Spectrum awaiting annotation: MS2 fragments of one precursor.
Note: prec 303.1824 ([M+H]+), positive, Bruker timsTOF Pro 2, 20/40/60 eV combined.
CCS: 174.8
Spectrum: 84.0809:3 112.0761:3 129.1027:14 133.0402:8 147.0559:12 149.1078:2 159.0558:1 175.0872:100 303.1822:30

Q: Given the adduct [M+H]+, what is the neutral mass? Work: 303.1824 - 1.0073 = 302.1751 Da.
The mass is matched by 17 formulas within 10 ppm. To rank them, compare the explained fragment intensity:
C16H22N4O2 +2.8 ppm, 100%
C9H19FN10O +7.9 ppm, 85%
C13H23FN4O3 -1.0 ppm, 15%
C14H27N2O3P -2.7 ppm, 15%
C16H22N4O2 (+2.8 ppm, RDBE 8) gives the best fit to the product ions.
Going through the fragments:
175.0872 C10H11N2O+, loss of C6H12N2O
147.0559 C8H7N2O+, loss of C8H16N2O
133.0402 C7H5N2O+, loss of C9H18N2O
129.1027 C6H13N2O+, loss of C10H10N2O
These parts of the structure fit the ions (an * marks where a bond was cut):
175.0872 *C(=O)Nc1cnc2c(c1)CCCC2
129.1027 *N1CCCC(C(N)=O)C1
Compound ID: N1-(5,6,7,8-tetrahydroquinolin-3-yl)piperidine-1,3-dicarboxamide; molecular formula C16H22N4O2; SMILES NC(=O)C1CCCN(C(=O)Nc2cnc3c(c2)CCCC3)C1
